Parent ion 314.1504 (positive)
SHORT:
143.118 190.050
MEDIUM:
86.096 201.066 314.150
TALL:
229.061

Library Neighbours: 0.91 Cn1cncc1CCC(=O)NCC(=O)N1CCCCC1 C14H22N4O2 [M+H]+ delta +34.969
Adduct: [M+H]+
Formula: C17H19N3O3
Smiles: N1(C(=O)CNC(=O)c2c[nH]c3ccccc3c2=O)CCC(C)C1
Instrument: Orbitrap ID-X
Collision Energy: 15% (normalized)
